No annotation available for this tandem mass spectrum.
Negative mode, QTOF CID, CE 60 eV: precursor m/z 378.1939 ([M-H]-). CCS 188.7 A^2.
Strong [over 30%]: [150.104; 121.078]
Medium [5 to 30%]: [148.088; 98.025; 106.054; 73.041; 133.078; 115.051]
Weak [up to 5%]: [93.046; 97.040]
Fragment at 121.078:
C7H9N2-
Neutral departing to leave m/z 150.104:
C13H12N2O2
Which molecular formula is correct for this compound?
C21H25N5O2
Structural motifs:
amide; benzene ring; indole; piperidine; pyrazole
Output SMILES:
CC(=O)NC(Cc1c[nH]c2ccccc12)C(=O)N1CCC(c2ccn[nH]2)CC1
